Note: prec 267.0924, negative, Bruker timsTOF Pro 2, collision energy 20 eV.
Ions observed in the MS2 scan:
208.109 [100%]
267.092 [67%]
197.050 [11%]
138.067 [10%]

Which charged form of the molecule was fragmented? [M-H]-. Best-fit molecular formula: C11H16N4O2S. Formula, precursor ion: C11H15N4O2S-. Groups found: amide; pyrrolidine. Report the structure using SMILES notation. CC(C)C(=O)N1CCCC1C(=O)Nc1nncs1.
